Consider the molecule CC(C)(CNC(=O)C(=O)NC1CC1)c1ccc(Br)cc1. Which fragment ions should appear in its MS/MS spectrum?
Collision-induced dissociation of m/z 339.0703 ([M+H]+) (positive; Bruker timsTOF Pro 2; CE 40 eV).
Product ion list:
104.063 <5>
117.070 <13> (C9H9+)
129.066 <4> (C5H9N2O2+)
132.093 <13> (C10H12+)
168.965 <100>
182.945 <5>
182.981 <3> (C8H8Br+)
211.014 <3> (C10H12Br+)
256.019 <3>
Ion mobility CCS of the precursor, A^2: 168.6
